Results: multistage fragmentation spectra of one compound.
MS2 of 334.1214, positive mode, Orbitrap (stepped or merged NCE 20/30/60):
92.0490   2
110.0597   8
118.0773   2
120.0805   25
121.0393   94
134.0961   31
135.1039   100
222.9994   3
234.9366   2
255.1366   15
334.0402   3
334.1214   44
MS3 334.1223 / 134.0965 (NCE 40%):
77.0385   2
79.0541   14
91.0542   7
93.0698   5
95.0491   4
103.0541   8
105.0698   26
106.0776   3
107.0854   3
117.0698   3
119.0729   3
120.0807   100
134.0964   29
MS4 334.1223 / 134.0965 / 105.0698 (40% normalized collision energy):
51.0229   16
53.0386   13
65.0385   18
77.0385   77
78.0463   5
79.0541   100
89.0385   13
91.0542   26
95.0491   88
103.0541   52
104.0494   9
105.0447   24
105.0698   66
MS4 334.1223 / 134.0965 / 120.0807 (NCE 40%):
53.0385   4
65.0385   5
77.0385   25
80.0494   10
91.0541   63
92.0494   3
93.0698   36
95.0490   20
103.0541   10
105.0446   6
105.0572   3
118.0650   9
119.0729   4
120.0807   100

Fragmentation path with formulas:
C16H20N3O3S+, minus C7H8N2O3S gives C9H12N+, minus CH3N gives C8H9+
C16H20N3O3S+, minus C7H8N2O3S gives C9H12N+, minus CH2 gives C8H10N+
{"adduct": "[M+H]+", "formula": "C16H19N3O3S", "smiles": "Cc1ccc(C)c(N(CC(=O)Nc2cccnc2)S(C)(=O)=O)c1"}
